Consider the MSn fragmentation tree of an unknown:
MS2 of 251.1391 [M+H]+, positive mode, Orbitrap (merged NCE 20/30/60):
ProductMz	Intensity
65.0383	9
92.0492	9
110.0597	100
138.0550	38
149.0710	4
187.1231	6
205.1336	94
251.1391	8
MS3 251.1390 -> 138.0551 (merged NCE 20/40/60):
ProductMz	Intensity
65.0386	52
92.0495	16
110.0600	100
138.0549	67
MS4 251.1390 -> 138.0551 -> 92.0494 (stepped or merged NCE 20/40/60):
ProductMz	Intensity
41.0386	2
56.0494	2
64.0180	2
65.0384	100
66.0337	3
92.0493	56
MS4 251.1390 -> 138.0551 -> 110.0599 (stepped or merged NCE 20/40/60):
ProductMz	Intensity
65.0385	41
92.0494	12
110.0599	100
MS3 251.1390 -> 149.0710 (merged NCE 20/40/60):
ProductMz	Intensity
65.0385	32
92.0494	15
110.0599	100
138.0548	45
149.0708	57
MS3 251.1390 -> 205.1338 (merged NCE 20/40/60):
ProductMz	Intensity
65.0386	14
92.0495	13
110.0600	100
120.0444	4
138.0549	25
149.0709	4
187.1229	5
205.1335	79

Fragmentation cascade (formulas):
C13H19N2O3+ -(C6H11NO)-> C7H8NO2+ -(CH2O2)-> C6H6N+
C13H19N2O3+ -(C6H11NO)-> C7H8NO2+ -(CO)-> C6H8NO+
C13H19N2O3+ -(C5H10O2)-> C8H9N2O+
C13H19N2O3+ -(CH2O2)-> C12H17N2O+
{"formula": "C13H18N2O3", "smiles": "Cc1cccnc1C(=O)NC(CC(C)C)C(=O)O"}
